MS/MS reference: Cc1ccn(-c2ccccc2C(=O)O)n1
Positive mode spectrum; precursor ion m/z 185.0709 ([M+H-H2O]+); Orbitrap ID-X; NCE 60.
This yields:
m/e:
42.0337; 77.0383; 89.0382; 90.0335; 95.0487; 103.0540; 104.0253; 116.0491; 130.0648; 140.0492; 185.0710
norm. int.:
21; 6; 100; 6; 12; 12; 8; 44; 24; 6; 6
annotation:
-; C6H5+; C7H5+; -; C6H7O+; -; C7H4O+; -; -; C10H6N+; C11H9N2O+
